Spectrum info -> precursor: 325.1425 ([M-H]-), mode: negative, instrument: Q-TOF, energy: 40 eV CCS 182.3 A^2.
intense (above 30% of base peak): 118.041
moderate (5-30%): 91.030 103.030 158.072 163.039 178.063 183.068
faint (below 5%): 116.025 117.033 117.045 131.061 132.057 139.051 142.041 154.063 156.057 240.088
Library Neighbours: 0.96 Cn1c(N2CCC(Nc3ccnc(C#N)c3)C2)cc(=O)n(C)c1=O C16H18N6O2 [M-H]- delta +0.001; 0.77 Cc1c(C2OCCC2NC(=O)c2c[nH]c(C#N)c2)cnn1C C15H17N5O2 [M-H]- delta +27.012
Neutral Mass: 326.1491
Formula: C16H18N6O2
Precursor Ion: C16H17N6O2-
Fragments: 178.063 C8H8N3O2-, 158.072 C9H8N3-, 118.041 C6H4N3-, 103.030 C6H3N2-, 91.030 C5H3N2-
Smiles: c1(C#N)ccc(NC2CCN(c3cc(=O)n(C)c(=O)n3C)C2)cn1
